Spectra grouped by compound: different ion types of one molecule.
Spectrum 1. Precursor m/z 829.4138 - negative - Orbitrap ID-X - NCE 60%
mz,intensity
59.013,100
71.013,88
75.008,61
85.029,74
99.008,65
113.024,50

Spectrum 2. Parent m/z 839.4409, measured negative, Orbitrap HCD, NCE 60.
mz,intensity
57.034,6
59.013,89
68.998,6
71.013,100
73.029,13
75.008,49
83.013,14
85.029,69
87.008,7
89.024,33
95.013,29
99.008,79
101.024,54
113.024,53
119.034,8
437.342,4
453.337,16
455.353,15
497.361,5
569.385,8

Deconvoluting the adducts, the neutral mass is 794.4444 from 829.4138 as [M+Cl]-; 794.4427 from 839.4409 as [M+HCOO]-.
Question: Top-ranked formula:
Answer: C42H66O14
Question: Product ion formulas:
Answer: from the [M+HCOO]- precursor, 101.024 C4H5O3-, 99.008 C4H3O3-, 85.029 C4H5O2-, 71.013 C3H3O2-, 59.013 C2H3O2-
Question: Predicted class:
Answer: Lipids and lipid-like molecules / Prenol lipids
Question: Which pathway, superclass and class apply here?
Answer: Terpenoids; Triterpenoids
Question: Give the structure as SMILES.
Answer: CC1(C)CCC2(C(=O)O)CCC3(C)C(=CCC4C5(C)CCC(OC6OC(C(=O)O)C(O)C(O)C6OC6OC(CO)C(O)C(O)C6O)C(C)(C)C5CCC43C)C2C1
Question: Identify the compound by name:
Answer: Zingibroside R1
Question: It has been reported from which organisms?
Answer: Hedera taurica, Panax japonicus
